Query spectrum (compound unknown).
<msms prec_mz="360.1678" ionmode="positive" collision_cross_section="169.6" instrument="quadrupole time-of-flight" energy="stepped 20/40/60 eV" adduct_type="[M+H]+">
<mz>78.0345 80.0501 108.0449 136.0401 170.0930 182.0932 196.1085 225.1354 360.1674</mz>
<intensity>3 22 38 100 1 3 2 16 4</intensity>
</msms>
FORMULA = C17H21N5O4
RDBE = 10
SMILES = Cc1noc(C2CN(C3CN(C(=O)Cn4ccccc4=O)C3)CCO2)n1
